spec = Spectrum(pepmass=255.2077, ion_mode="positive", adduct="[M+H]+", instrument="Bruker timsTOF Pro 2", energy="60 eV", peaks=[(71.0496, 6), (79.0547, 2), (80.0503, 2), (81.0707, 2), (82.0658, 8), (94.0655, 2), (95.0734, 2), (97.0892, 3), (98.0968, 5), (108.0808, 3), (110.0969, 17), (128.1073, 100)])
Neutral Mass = 254.1994
Precursor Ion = C14H27N2O2+
Fragments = 128.1073 C7H14NO+; 110.0969 C7H12N+; 98.0968 C6H12N+; 82.0658 C5H8N+; 71.0496 C4H7O+
Formula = C14H26N2O2
Rdbe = 3
Groups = amide, alcohol, tertiary amine, pyrrolidine
Smiles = CC(C(=O)NC1CCCCC1)N1CCC(CO)C1
Name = N-cyclohexyl-2-[3-(hydroxymethyl)pyrrolidin-1-yl]propanamide
